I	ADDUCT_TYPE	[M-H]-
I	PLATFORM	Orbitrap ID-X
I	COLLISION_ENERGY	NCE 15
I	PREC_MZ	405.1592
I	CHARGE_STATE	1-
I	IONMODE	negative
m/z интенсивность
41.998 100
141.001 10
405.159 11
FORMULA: C19H26N4O4S
SMILES: CC1CCN(CCNC(=O)c2nc(CCS(=O)(=O)c3ccccc3)no2)CC1
NAME: 3-[2-(BENZENESULFONYL)ETHYL]-N-[2-(4-METHYLPIPERIDIN-1-YL)ETHYL]-1,2,4-OXADIAZOLE-5-CARBOXAMIDE
